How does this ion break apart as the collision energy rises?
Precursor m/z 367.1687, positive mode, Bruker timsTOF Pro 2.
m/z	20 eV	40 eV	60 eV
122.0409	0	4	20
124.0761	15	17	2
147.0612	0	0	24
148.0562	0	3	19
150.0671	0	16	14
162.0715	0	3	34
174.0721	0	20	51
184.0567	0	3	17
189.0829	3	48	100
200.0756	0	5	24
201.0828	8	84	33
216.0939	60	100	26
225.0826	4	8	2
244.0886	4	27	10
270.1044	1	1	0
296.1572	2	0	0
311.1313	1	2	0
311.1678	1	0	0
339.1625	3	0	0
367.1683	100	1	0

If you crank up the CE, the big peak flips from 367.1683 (C19H20FN6O+) to 189.0829 (C11H10FN2+).
{"adduct": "[M+H]+", "fragments": "244.0886 C13H11FN3O+, 216.0939 C12H11FN3+, 201.0828 C12H10FN2+, 200.0756 C12H9FN2+, 189.0829 C11H10FN2+, 184.0567 C12H7FN+, 174.0721 C11H9FN+, 150.0671 C7H8N3O+", "formula": "C19H19FN6O", "smiles": "O=C(c1cn(C2CCC2)nn1)N1CCc2c(ncn2-c2ccc(F)cc2)C1"}
